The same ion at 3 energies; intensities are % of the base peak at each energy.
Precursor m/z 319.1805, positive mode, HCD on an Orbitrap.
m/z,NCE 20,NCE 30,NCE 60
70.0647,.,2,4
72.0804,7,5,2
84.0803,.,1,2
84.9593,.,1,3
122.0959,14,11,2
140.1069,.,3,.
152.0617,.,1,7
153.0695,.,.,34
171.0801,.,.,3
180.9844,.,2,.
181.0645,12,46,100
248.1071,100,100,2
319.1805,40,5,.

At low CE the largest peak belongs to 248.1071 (C17H14NO+); by high CE, 181.0645 (C13H9O+) is largest.
Adduct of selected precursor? [M+H]+. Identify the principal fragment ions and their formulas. 248.1071 C17H14NO+, 181.0645 C13H9O+, 153.0695 C12H9+, 122.0959 C8H12N+. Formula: C21H22N2O. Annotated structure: O=C(NCC#CCN1CCCC1)c1ccc(-c2ccccc2)cc1.
